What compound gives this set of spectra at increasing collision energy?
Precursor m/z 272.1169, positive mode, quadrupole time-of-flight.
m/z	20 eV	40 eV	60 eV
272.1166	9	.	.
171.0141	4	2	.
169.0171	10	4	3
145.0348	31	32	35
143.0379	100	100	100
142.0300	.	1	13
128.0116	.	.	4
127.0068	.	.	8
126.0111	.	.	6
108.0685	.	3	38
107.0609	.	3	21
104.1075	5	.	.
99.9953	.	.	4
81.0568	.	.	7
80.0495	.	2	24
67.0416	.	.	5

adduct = [M+H]+
fragments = 169.0171 C7H6ClN2O+; 143.0379 C6H8ClN2+; 108.0685 C6H8N2+; 107.0609 C6H7N2+; 80.0495 C5H6N+
formula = C12H18ClN3O2
smiles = O=C(Nc1ccnc(C)c1Cl)NC(CO)C(C)C
name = 1-(3-chloro-2-methylpyridin-4-yl)-3-[(2S)-1-hydroxy-3-methylbutan-2-yl]urea
